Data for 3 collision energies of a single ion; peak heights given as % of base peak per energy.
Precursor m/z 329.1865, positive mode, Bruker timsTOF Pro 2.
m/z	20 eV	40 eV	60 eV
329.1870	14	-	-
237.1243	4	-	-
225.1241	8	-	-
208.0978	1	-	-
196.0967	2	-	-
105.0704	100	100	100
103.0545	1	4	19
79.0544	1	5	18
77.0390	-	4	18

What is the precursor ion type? [M+H]+. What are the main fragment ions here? 105.0704 C8H9+; 103.0545 C8H7+; 79.0544 C6H7+; 77.0390 C6H5+. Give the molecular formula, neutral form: C19H24N2O3. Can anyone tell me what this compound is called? 4-(3-cyclopropyl-3-hydroxyazetidine-1-carbonyl)-1-[(4-methylphenyl)methyl]pyrrolidin-2-one. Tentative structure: Cc1ccc(CN2CC(C(=O)N3CC(O)(C4CC4)C3)CC2=O)cc1.
